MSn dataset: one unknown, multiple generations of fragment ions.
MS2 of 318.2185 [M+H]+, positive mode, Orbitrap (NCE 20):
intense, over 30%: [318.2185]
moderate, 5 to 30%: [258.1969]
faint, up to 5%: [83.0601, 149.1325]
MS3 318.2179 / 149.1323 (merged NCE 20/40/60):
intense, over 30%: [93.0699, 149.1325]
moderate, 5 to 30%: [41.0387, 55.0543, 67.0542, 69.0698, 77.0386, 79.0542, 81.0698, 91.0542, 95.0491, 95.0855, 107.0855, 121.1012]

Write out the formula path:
C18H28N3O2+, minus C7H11N3O2 gives C11H17+
{"formula": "C18H27N3O2", "smiles": "COC(=O)C(CC1C=NC=N1)NCC12CC3CC(CC(C3)C1)C2", "name": "M2 ion channel blocker"}
